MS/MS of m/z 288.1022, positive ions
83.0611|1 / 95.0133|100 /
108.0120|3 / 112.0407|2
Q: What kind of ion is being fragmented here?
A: [M+H]+
Q: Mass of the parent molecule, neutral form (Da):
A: 287.0940
Q: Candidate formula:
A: C11H17N3O4S
Q: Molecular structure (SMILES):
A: CN(C)S(=O)(=O)N1CCN(C(=O)c2ccco2)CC1
Q: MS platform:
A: Bruker timsTOF Pro 2
Q: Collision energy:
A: 40 eV
Q: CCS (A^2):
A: 158.2
